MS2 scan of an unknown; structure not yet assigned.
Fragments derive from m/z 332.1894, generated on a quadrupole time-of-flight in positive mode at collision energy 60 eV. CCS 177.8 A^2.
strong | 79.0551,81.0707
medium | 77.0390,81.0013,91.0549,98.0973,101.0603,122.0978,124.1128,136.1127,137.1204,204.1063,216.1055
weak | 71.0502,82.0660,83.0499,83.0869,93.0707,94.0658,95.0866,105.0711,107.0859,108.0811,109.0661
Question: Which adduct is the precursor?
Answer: [M+H]+
Question: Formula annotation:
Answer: C16H29NO4S
Question: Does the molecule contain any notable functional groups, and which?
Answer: secondary amine
Question: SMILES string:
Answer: C1COCCC12CC(NC1CCCCC1S(C)(=O)=O)CCO2
